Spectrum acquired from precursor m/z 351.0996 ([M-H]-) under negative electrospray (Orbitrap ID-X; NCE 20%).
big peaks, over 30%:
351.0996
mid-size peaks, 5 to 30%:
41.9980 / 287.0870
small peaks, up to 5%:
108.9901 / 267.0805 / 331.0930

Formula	C14H19F3N2O3S
Fragments	287.0870 C12H16FN2O3S-, 41.9980 CNO-
Diagnostic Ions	41.9980 = cyanate
Smiles	N(C(=O)CC(F)(F)F)c1ccc(S(=O)(=O)N(C)CCCC)cc1
